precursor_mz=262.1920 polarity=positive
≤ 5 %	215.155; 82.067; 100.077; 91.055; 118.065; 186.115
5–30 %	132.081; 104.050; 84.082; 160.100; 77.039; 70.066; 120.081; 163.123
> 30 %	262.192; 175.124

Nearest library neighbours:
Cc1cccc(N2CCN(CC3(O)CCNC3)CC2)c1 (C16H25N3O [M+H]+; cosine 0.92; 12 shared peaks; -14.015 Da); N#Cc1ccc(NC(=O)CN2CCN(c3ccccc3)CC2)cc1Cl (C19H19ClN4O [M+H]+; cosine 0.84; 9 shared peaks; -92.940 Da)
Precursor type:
[M+H]+
Which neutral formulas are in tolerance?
C15H23N3O (+2.3 ppm), C13H28NO2P (-4.0 ppm), C14H28ClNO (-4.7 ppm), C8H20FN9 (+8.2 ppm); 5 CHNOPSFCl formulas within 10 ppm
Q: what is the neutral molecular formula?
C15H23N3O
Fragment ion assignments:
175.124 C11H15N2+, 132.081 C9H10N+, 104.050 C7H6N+
What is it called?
3-[(4-phenylpiperazin-1-yl)methyl]pyrrolidin-3-ol
Best-matching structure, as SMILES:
OC1(CN2CCN(c3ccccc3)CC2)CCNC1
MS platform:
Bruker timsTOF Pro 2
CE:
stepped 20/40/60 eV
Collision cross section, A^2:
164.6
